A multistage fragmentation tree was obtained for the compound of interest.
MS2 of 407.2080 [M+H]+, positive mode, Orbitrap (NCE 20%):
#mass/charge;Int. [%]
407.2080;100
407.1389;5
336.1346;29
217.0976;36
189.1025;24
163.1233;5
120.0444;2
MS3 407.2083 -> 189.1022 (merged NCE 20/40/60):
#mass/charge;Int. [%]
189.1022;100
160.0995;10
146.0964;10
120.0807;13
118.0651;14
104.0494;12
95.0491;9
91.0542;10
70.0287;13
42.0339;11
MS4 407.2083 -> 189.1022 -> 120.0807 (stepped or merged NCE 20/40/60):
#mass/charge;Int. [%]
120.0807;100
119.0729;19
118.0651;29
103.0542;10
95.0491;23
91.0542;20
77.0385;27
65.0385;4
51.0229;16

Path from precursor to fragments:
C23H27N4O3+ -(C12H14N2O2)-> C11H13N2O+ -(C3H3NO)-> C8H10N+
1. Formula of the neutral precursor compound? C23H26N4O3
2. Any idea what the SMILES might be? O=C(Nc1ccc(C(=O)N2CCCC2)cc1)C(=O)N1CCN(c2ccccc2)CC1
